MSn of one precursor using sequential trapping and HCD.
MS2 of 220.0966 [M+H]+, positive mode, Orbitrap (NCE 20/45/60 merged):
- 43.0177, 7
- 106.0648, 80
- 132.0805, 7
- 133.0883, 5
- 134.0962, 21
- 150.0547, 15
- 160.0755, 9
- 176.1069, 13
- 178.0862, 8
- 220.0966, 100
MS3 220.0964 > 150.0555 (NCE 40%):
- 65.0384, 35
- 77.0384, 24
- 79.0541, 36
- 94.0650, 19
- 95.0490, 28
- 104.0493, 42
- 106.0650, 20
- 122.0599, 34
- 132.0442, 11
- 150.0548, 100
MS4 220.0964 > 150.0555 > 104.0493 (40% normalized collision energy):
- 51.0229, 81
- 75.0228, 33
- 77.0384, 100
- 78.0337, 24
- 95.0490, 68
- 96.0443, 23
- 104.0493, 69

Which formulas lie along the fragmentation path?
C12H14NO3+ -(C4H6O)-> C8H8NO2+ -(CH2O2)-> C7H6N+
{"formula": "C12H13NO3", "name": "1-acetyl-1,2,3,4-tetrahydroquinoline-6-carboxylic acid", "smiles": "O=C(O)c1ccc2c(c1)CCCN2C(C)=O"}
